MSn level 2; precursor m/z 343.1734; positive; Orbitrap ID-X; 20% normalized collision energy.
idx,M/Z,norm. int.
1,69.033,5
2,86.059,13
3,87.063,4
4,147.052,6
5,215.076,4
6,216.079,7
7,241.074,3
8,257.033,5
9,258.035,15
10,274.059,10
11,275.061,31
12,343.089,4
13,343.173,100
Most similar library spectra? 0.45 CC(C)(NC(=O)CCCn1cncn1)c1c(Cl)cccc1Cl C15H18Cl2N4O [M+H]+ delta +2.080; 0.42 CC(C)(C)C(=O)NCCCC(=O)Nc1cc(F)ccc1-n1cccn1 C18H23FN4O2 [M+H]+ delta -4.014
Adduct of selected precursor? [M+Na]+
Possible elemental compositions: C14H26F2N4S (-1.4 ppm), C16H24N4O3 (-2.1 ppm), C15H28O7 (+2.1 ppm), C16H27ClF2N2 (+3.4 ppm); 10 CHNOPSFCl formulas within 5 ppm
Formula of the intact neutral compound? C16H24N4O3
PRECURSOR_FORMULA: C16H24N4NaO3+
